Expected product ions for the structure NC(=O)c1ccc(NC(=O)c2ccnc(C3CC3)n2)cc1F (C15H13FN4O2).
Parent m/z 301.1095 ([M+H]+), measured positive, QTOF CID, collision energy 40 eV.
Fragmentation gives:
mid (5-30%): 92.050 [C6H6N+] / 121.077 / 137.051 [C7H6FN2+] / 138.036 [C7H5FNO+] / 139.019 / 181.041 [C8H6FN2O2+] | high (>30%): 119.061 [C7H7N2+] / 164.015 [C8H3FNO2+]
Collision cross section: 176.7
